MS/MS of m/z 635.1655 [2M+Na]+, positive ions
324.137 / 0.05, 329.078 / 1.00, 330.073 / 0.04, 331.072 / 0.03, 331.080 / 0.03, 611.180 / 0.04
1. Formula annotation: C14H15ClN4O2
2. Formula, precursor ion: C28H30Cl2N8NaO4+
3. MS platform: Bruker timsTOF Pro 2
4. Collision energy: stepped 20/40/60 eV
5. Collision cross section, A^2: 252.6
